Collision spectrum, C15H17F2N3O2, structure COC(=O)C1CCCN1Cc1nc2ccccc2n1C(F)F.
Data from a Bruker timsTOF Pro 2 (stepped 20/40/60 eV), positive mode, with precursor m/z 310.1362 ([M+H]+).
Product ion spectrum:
>30%	114.0920 [C6H12NO+] / 142.0869 [C7H12NO2+]
5-30%	84.0816 [C5H10N+] / 250.1163 [C13H14F2N3+] / 310.1374 [C15H18F2N3O2+]
<5%	181.0579 [C9H7F2N2+]
Ion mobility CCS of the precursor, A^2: 165.1
